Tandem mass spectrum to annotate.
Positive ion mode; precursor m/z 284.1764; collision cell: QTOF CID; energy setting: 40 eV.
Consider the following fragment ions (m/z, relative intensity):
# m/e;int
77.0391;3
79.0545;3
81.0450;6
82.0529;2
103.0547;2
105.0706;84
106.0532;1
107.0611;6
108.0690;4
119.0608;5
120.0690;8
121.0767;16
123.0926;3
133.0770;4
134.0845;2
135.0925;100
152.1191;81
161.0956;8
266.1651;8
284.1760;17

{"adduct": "[M+H]+", "formula": "C17H21N3O", "smiles": "Cc1ccccc1CC(=O)NCC1CCn2ccnc2C1", "name": "N-({5H,6H,7H,8H-imidazo[1,2-a]pyridin-7-yl}methyl)-2-(2-methylphenyl)acetamide"}
